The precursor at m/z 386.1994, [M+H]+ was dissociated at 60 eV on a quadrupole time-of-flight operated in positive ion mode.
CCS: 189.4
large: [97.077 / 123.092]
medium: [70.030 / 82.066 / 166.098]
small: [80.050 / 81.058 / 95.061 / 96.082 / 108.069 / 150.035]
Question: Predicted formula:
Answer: C20H24FN5O2
Question: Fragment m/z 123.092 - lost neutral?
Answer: C13H14FN3O2
Question: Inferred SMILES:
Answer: Cc1c(C(C)NC(=O)N2CCC(Oc3ccc(C#N)cc3F)CC2)cnn1C
